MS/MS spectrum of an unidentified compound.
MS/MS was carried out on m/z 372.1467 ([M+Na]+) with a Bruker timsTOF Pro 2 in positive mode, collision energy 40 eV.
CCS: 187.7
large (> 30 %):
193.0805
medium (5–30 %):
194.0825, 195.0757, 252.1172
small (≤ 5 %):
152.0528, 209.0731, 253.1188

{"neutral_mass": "349.1572", "precursor_ion": "C16H23N5NaO2S+", "fragments": "252.1172 C12H18N3OS+; 193.0805 C10H13N2S+; 152.0528 C8H10NS+", "formula": "C16H23N5O2S", "rdbe": "8", "groups": "amide, tertiary amine, pyrrolidine, thiazole", "smiles": "c1(C)csc(C2(NC(C)=O)CCN(C(C)c3nc(CC)no3)C2)n1"}
